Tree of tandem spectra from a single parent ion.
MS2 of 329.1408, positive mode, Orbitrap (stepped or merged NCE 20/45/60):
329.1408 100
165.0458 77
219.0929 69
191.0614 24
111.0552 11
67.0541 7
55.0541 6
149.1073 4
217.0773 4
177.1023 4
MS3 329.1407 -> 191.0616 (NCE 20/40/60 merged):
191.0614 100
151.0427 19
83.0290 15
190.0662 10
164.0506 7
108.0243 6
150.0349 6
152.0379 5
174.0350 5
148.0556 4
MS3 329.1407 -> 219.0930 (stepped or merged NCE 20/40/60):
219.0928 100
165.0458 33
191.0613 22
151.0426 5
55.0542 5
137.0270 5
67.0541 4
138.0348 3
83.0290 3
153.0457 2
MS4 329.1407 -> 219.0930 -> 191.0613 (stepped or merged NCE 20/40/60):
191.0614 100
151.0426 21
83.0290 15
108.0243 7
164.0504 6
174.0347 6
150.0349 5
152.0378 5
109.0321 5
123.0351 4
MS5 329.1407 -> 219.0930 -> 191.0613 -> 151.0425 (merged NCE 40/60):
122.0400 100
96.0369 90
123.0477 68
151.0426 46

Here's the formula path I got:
C17H18FN4O2+ -(C7H10N2O)-> C10H8FN2O+
C17H18FN4O2+ -(C5H6N2O)-> C12H12FN2O+ -(C2H4)-> C10H8FN2O+ -(C2H2N)-> C8H6FNO+
1. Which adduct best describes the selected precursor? [M+H]+
2. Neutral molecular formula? C17H17FN4O2
3. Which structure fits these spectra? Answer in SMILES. Cc1ccc(OCC2CCN(c3nc4ccc(F)cc4o3)C2)nn1
